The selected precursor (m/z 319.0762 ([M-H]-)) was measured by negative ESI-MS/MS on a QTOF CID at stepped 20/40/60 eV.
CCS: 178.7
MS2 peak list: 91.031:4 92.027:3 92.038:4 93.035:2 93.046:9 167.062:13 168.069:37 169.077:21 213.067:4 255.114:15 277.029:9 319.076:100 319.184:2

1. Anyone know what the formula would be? C15H16N2O4S
2. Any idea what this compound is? propyl 4-[(pyridin-3-yl)sulfamoyl]benzoate
3. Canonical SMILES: CCCOC(=O)c1ccc(S(=O)(=O)Nc2cccnc2)cc1
